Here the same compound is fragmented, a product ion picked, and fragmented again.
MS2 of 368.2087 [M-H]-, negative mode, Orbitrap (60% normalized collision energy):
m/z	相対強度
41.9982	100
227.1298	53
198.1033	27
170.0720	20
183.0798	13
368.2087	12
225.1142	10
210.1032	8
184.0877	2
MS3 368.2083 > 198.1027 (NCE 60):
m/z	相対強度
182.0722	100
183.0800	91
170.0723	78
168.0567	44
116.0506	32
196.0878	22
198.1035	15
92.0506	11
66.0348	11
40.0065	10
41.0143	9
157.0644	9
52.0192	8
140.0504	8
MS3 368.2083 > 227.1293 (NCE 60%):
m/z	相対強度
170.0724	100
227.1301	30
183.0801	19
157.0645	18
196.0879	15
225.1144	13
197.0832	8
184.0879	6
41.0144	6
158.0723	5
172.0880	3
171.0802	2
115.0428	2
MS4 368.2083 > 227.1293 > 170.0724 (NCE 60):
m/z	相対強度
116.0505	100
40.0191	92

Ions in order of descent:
C20H26N5O2- -(C8H14N2O2)-> C12H12N3-
C20H26N5O2- -(C7H11NO2)-> C13H15N4- -(C3H7N)-> C10H8N3-
FORMULA: C20H27N5O2
SMILES: C1CN(C(=O)N(C)C2CCOCC2)CCC1c1nc(-c2ccccc2)n[nH]1
NAME: N-methyl-N-(oxan-4-yl)-4-(3-phenyl-1H-1,2,4-triazol-5-yl)piperidine-1-carboxamide
